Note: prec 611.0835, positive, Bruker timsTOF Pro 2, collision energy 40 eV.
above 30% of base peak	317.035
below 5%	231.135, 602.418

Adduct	[2M+Na]+
Formula	C16H10N2O2S
Fragments	317.035 C16H10N2NaO2S+
